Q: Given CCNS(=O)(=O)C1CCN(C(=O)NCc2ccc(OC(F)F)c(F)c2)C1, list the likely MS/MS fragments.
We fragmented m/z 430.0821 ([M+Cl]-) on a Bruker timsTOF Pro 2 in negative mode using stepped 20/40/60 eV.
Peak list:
108.0130:245 177.0706:999 394.1053:250 430.0841:49
